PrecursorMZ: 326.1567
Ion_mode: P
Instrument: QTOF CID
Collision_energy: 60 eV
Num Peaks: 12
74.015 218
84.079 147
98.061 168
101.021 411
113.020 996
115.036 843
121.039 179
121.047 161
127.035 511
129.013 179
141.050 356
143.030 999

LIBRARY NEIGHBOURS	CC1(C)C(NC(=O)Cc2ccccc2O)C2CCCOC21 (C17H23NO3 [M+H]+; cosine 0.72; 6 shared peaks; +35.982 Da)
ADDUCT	[M+H]+
CANDIDATE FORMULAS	C12H27N3O3S2 (+0.1 ppm), C17H21F2NO3 (+1.5 ppm), C17H24FNO2S (-5.4 ppm); 33 CHNOPSFCl formulas within 10 ppm
FORMULA	C17H21F2NO3
PRECURSOR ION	C17H22F2NO3+
RDBE	7
NAME	1-[4-(2,4-difluorophenoxy)piperidin-1-yl]-3-(oxetan-2-yl)propan-1-one
SMILES	O=C(CCC1CCO1)N1CCC(Oc2ccc(F)cc2F)CC1
